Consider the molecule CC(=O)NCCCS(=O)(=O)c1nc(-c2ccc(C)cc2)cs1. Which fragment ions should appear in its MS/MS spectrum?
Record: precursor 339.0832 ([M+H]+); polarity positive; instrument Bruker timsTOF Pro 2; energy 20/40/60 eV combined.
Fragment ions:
100.0760/47 <C5H10NO+>;105.0702/9;134.0191/12;149.0426/10;159.0145/25;174.0380/31 <C10H8NS+>;176.0535/69 <C10H10NS+>;222.0046/19 <C10H8NOS2+>;280.0466/42 <C13H14NO2S2+>;297.0731/100 <C13H17N2O2S2+>;299.0696/11;339.0830/29 <C15H19N2O3S2+>
Collision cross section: 173.2
